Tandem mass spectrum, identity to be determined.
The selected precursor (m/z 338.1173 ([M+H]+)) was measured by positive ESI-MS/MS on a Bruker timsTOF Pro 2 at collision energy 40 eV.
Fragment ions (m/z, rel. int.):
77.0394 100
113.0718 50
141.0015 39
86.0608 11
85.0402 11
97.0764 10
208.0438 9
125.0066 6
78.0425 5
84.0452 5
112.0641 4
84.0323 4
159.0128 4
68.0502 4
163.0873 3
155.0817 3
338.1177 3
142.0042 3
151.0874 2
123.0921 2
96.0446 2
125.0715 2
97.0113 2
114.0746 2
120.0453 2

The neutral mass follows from [M+H]+ as 338.1173 - 1.0073 = 337.1100 Da.
formula_candidates=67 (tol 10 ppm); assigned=C15H19N3O4S; error=+1.2 ppm; rdbe=8
Peak-by-peak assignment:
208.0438 C10H10NO2S+, loss of C5H10N2O2
141.0015 C6H5O2S+, loss of C9H15N3O2
125.0066 C6H5OS+, loss of C9H15N3O3
113.0718 C5H9N2O+, loss of C10H11NO3S
97.0764 C5H9N2+, loss of C10H11NO4S
86.0608 C4H8NO+, loss of C11H12N2O3S
85.0402 C3H5N2O+, loss of C12H15NO3S
84.0452 C4H6NO+, loss of C11H14N2O3S
77.0394 C6H5+, loss of C9H15N3O4S; phenyl
Substructures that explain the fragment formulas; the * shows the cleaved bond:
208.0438 *C1CN(S(=O)(=O)c2ccccc2)CC1*
141.0015 *S(=O)(=O)c1ccccc1
113.0718 *Oc1cnn(CC)c1
97.0764 *c1cnn(CC)c1
We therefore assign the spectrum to CCn1cc(OC2CN(S(=O)(=O)c3ccccc3)CC2O)cn1, a compound of formula C15H19N3O4S.
